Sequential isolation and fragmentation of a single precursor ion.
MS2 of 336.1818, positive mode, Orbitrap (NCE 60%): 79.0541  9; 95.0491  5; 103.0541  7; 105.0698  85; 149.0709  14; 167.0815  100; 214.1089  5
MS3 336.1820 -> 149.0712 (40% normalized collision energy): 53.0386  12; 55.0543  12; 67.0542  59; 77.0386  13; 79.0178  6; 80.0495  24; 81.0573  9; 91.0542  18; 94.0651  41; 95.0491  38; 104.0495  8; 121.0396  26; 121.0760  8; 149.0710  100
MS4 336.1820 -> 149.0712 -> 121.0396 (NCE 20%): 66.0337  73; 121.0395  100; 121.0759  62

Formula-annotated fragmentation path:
C19H22N5O+ -(C11H13N3)-> C8H9N2O+ -(C2H4)-> C6H5N2O+
adduct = [M+H]+
formula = C19H21N5O
smiles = CC(c1ccccc1)n1ccc(NC(=O)c2n[nH]c3c2CCCC3)n1
